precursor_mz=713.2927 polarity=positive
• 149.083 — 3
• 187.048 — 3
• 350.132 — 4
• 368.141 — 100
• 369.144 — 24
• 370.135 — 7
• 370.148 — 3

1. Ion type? [2M+Na]+
2. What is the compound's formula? C18H23N3O2S
3. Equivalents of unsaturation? 9
4. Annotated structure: CC(CC#N)Sc1ccccc1NC(=O)CN1CCCCCC1=O
5. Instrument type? Bruker timsTOF Pro 2
6. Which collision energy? 60 eV
7. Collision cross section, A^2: 259.9
